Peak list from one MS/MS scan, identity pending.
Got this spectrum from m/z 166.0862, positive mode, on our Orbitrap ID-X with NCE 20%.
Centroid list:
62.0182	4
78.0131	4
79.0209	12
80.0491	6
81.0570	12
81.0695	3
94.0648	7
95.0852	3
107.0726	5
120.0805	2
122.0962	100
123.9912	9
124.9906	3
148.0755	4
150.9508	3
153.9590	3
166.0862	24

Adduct [M+H]+ -> M = 166.0862 - 1.0073 = 165.0789 Da
Note: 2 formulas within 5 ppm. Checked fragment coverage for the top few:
C9H11NO2 -0.3 ppm, 79%
C4H12ClN5 +4.8 ppm, 0%
Discriminating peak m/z 122.0962: C9H11NO2 explains as C8H12N+; C4H12ClN5 has no candidate.
Given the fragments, C9H11NO2 is the most plausible formula (-0.3 ppm; RDBE 5).
Here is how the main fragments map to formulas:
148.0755 C9H10NO+, loss of water (H2O)
122.0962 C8H12N+, loss of carbon dioxide (CO2)
107.0726 C7H9N+, loss of C2H3O2
94.0648 C6H8N+, loss of C3H4O2
81.0570 C5H7N+, loss of C4H5O2
80.0491 C5H6N+, loss of C4H6O2
Fragment-to-structure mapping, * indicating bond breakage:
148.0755 *C(=O)c1ccn(C2CC2)c1C
122.0962 *c1ccn(C2CC2)c1C
107.0726 *c1ccn(C2CC2)c1*
81.0570 *c1ccn(*)c1C
The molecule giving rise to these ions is c1(C)c(C(=O)O)ccn1C1CC1 (C9H11NO2).
